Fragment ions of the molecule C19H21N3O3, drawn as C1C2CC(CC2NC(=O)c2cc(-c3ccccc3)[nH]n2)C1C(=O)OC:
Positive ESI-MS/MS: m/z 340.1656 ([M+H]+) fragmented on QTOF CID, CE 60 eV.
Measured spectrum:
171.0560	100 "C10H7N2O+";
116.0499	52 "C8H6N+";
115.0546	26;
77.0387	11 "C6H5+";
91.0545	9 "C7H7+";
87.0441	9 "C4H7O2+";
93.0697	6 "C7H9+";
154.0654	6
Ion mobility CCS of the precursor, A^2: 181.9
